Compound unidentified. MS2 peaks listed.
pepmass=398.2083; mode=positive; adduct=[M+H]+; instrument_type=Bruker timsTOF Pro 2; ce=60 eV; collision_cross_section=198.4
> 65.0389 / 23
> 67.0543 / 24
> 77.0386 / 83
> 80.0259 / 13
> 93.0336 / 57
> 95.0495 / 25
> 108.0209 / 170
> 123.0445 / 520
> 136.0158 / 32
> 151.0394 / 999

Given [M+H]+, one obtains M = 398.2083 - 1.0073 = 397.2010 Da.
For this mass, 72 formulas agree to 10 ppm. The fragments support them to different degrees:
C15H27N9O2S +0.5 ppm, 100%
C19H28FN3O5 -0.7 ppm, 100%
C20H32NO5P -2.0 ppm, 100%
C22H27N3O4 +2.2 ppm, 100%
C21H32ClNO4 -2.4 ppm, 100%
Equal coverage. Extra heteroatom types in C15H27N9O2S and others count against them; C22H27N3O4 stands (+2.2 ppm, RDBE 11).
Main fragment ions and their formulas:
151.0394 C8H7O3+, loss of C14H21N3O
123.0445 C7H7O2+, loss of C15H21N3O2
93.0336 C6H5O+, loss of C16H23N3O3
77.0386 C6H5+, loss of C16H23N3O4; phenyl
Taken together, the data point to 1-[3-methoxy-4-(propan-2-yloxy)benzoyl]-N-(pyridin-2-yl)piperidine-4-carboxamide (C22H27N3O4; COc1cc(C(=O)N2CCC(C(=O)Nc3ccccn3)CC2)ccc1OC(C)C).
